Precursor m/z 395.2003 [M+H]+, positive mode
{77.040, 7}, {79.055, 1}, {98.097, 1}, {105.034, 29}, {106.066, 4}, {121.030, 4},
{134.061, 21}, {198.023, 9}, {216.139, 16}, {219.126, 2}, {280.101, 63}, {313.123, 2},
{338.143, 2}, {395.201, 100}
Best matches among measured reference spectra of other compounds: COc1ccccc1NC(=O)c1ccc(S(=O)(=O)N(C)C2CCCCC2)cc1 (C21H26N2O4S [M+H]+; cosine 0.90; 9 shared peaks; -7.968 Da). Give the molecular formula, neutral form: C20H30N2O4S. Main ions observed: 280.101 C14H18NO3S+; 198.023 C8H8NO3S+; 134.061 C8H8NO+; 105.034 C7H5O+; 77.040 C6H5+. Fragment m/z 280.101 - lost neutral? C6H13NO. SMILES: CC1CN(C(=O)c2ccc(S(=O)(=O)N(C)C3CCCCC3)cc2)CCCO1. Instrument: Bruker timsTOF Pro 2. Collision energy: stepped 20/40/60 eV. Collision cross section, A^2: 202.7.
